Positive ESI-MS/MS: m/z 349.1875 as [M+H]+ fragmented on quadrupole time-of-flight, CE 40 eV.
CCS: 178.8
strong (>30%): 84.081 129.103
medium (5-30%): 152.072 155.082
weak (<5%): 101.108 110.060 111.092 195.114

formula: C17H24N4O4
smiles: N(C(=O)NCCOc1cccc(NC(C)=O)c1)C1CCCCNC1=O
